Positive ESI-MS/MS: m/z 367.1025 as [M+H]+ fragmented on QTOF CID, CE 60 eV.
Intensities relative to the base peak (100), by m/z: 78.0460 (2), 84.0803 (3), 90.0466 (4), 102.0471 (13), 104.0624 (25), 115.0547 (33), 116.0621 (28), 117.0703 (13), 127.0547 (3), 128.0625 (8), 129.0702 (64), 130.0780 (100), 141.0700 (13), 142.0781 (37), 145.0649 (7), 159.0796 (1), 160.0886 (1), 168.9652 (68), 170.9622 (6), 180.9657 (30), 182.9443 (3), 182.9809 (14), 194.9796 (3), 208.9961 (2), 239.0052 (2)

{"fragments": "168.9652 C7H6Br+; 130.0780 C10H10+; 129.0702 C10H9+", "formula": "C17H23BrN2O2", "rdbe": "7", "groups": "amide, primary amine, benzene ring, pyrrolidine, aryl bromide", "smiles": "NCC1CCN(C(=O)C2(c3cccc(Br)c3)CCOCC2)C1", "name": "1-{1-[4-(3-bromophenyl)oxane-4-carbonyl]pyrrolidin-3-yl}methanamine"}
